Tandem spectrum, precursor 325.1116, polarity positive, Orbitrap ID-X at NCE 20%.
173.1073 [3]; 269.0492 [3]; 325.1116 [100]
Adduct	[M+H]+
Formula	C17H16N4OS
Smiles	CC(C)(C)c1ccc(-c2nn3c(-c4ccco4)nnc3s2)cc1
